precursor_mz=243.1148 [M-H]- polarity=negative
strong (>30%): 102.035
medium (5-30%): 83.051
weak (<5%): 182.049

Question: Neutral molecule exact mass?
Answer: 244.1212
Question: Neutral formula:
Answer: C14H16N2O2
Question: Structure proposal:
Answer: c1(C#N)cccc(C(=O)NCC2(CO)CCC2)c1
Question: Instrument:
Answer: Bruker timsTOF Pro 2
Question: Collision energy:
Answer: 40 eV
